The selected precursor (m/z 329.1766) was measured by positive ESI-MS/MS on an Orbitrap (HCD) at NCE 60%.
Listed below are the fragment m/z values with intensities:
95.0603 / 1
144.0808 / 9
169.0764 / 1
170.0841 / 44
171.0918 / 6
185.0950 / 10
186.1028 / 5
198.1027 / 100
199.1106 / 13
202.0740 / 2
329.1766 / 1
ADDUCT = [M+H]+
FORMULA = C21H20N4
FRAGMENTS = 199.1106 C12H13N3+, 198.1027 C12H12N3+, 185.0950 C11H11N3+, 170.0841 C11H10N2+, 144.0808 C10H10N+
CLASS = Tryptamines and derivatives
SMILES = c1ccc2c(CCNc3ccc(Nc4ccncc4)cc3)c[nH]c2c1
NAME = Serdemetan
